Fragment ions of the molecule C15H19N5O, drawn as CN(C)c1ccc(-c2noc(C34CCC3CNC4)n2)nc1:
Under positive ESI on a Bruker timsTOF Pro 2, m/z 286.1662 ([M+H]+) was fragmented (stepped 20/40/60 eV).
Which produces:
# intense [> 30 %]
163.099; 96.082
# moderate [5–30 %]
121.075; 94.066; 81.058; 95.060
CCS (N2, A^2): 173.4
